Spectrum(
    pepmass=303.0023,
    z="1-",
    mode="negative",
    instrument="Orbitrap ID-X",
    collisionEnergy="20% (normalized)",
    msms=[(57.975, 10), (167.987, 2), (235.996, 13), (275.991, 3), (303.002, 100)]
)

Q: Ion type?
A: [M-H]-
Q: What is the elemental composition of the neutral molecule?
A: C12H8N4O2S2
Q: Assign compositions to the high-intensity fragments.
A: 235.996 C9H6N3OS2-
Q: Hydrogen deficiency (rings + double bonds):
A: 11
Q: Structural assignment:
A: N#CC1C(=O)Nc2[nH]c(=S)[nH]c(=O)c2C1c1cccs1
